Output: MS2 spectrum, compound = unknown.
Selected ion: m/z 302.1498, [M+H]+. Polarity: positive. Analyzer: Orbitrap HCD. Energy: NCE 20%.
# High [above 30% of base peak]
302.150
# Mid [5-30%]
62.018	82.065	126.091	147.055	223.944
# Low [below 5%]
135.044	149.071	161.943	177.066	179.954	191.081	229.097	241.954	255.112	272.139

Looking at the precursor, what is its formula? C16H20N3O3+. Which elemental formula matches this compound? C16H19N3O3. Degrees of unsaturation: 9. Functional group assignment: secondary amine, benzene ring, piperidine. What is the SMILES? c1ccc2c(c1)OCC(c1noc(CC3CCNCC3)n1)O2.
